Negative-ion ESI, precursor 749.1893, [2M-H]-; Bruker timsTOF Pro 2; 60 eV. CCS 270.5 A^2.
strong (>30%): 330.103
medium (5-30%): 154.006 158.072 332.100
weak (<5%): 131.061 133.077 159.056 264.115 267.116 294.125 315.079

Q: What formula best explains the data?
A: C18H18ClN3O4
Q: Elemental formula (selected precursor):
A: C36H35Cl2N6O8-
Q: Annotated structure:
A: COc1ccc(C(NC(=O)C2CCc3ncncc3C2)C(=O)O)cc1Cl
